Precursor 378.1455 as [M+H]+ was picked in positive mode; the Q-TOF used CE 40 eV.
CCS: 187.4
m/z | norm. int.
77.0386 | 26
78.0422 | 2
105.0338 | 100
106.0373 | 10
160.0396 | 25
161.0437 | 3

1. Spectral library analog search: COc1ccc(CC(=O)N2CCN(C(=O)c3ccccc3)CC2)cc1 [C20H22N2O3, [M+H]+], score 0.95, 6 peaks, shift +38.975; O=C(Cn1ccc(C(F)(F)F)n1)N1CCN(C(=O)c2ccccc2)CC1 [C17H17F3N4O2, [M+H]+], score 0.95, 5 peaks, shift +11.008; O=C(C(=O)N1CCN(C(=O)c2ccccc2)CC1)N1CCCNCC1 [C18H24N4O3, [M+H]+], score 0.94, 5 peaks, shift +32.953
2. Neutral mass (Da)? 377.1376
3. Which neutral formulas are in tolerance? C14H25ClN5O3P (-0.3 ppm), C18H20FN3O5 (-1.3 ppm), C21H19N3O4 (+1.8 ppm); 107 CHNOPSFCl formulas within 10 ppm
4. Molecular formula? C21H19N3O4
5. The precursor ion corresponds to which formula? C21H20N3O4+
6. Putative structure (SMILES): O=C(CN1C(=O)c2ccccc2C1=O)N1CCN(C(=O)c2ccccc2)CC1
